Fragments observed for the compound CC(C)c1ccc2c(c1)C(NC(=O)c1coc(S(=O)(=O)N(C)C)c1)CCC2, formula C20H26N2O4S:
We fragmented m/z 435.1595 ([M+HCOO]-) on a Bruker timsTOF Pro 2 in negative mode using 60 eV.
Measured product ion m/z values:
#m/z	интенсивность	отнесение
63.962	8	O2S-
108.011	100	C2H6NO2S-
110.025	5	C5H4NO2-
128.989	5	C4H3NO2S-
133.100	6
137.037	5
158.096	14	C11H12N-
174.022	34	C6H8NO3S-
237.126	6
Ion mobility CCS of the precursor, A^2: 277.5
